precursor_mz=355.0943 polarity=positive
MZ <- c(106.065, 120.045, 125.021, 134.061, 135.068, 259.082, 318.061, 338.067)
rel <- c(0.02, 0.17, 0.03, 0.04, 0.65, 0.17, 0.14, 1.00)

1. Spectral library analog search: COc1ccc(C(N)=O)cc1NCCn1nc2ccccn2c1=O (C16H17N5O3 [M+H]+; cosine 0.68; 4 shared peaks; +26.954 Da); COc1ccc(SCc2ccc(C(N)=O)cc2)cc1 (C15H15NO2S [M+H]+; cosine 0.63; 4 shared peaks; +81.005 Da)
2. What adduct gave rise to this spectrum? [M+NH4]+
3. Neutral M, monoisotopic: 337.0596
4. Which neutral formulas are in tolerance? C10H9FN9O2P (+1.2 ppm), C13H14F3NO4S (+2.7 ppm), C18H12ClN3O2 (-3.9 ppm), C16H11N5O2S (-8.5 ppm); 96 CHNOPSFCl formulas within 10 ppm
5. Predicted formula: C13H14F3NO4S
6. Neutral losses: H3N (ammonia from the adduct) to 338.067
7. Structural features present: amide, sulfone, benzene ring, trifluoromethyl
8. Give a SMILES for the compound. CS(=O)(=O)c1ccc2c(c1)N(C(=O)CCC(F)(F)F)CCO2
9. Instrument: Bruker timsTOF Pro 2
10. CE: 20/40/60 eV combined
11. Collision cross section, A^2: 241.3
